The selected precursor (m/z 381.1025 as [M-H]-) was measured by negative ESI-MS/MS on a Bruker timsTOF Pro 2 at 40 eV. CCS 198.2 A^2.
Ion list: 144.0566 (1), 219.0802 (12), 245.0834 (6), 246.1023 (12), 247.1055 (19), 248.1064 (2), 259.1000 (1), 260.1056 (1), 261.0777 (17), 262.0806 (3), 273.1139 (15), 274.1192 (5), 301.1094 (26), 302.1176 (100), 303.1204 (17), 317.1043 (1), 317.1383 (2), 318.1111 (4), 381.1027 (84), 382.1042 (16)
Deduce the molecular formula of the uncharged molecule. C19H18N4O3S
Canonical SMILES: CS(=O)(=O)c1ccc2ncnc(Nc3cccc(N4CCCC4=O)c3)c2c1
Name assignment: 1-{3-[(6-methanesulfonylquinazolin-4-yl)amino]phenyl}pyrrolidin-2-one
